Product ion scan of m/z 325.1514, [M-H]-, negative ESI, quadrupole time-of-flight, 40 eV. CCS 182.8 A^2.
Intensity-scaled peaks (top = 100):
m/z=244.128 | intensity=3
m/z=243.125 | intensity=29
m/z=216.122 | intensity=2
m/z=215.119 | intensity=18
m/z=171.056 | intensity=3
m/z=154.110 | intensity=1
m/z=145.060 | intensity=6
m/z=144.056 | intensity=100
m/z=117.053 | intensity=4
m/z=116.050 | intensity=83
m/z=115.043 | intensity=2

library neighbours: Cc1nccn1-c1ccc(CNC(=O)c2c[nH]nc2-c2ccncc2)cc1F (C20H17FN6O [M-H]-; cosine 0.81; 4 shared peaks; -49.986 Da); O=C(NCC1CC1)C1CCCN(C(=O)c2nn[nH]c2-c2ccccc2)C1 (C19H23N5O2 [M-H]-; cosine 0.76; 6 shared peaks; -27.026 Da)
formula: C15H18N8O
smiles: CC(C)CN(Cc1nnn[nH]1)C(=O)c1ccc(-n2ccnn2)cc1
